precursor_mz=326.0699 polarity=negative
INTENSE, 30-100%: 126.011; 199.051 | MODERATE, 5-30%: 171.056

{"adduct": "[M-H]-", "candidate_formulas": "C8H15F5N3O3P (+0.2 ppm), C12H19F2NO3S2 (-0.8 ppm), C17H14ClN3O2 (-0.8 ppm), C13H15FN3O4P (-3.8 ppm); 31 CHNOPSFCl formulas within 5 ppm", "formula": "C17H14ClN3O2", "fragments": "199.051 C11H7N2O2-, 171.056 C10H7N2O-, 126.011 C6H5ClN-", "smiles": "O=C(CCc1nc(=O)c2ccccc2[nH]1)Nc1cccc(Cl)c1", "name": "N-(3-chlorophenyl)-3-(4-oxo-3,4-dihydroquinazolin-2-yl)propanamide", "instrument": "Orbitrap ID-X", "collision_energy": "30% (normalized)"}
